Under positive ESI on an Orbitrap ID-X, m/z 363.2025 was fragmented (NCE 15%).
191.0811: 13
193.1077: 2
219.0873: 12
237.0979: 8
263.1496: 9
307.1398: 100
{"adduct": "[M+H]+", "candidate_formulas": "C18H26N4O4 (-0.5 ppm), C15H30ClF3N2O2 (+1.2 ppm), C10H28ClFN8O3 (-1.3 ppm), C13H26F4N4O3 (+3.1 ppm), C9H25F3N10S (+4.4 ppm); 23 CHNOPSFCl formulas within 5 ppm", "formula": "C18H26N4O4", "precursor_ion": "C18H27N4O4+", "groups": "amide, carbamate, pyridine", "smiles": "CC(C)C(=O)Nc1ncccc1C(=O)NC1CN(C(=O)OC(C)(C)C)C1"}
